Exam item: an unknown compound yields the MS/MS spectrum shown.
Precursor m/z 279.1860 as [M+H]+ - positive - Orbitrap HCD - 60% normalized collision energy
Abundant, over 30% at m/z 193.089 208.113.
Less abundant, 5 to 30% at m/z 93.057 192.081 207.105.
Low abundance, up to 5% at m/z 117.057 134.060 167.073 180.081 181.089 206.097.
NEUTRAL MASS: 278.1783
FRAGMENTS: 208.113 C15H14N+; 207.105 C15H13N+; 206.097 C15H12N+; 193.089 C14H11N+; 192.081 C14H10N+
NEUTRAL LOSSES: C4H9N (pyrrolidine) to 208.113
FORMULA: C19H22N2
CLASS: Styrenes
NAME: triprolidine
SMILES: Cc1ccc(C(=CCN2CCCC2)c2ccccn2)cc1
